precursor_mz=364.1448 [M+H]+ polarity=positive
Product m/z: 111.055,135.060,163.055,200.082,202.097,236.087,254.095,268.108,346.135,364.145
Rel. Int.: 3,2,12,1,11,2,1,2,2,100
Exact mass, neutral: 363.1383. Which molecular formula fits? C21H18FN3O2. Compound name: 2-(4-fluorophenyl)-N-{4-[(4-methylpyrimidin-2-yl)oxy]phenyl}cyclopropane-1-carboxamide. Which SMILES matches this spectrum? Cc1ccnc(Oc2ccc(NC(=O)C3CC3c3ccc(F)cc3)cc2)n1. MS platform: Orbitrap ID-X. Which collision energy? NCE 20%.
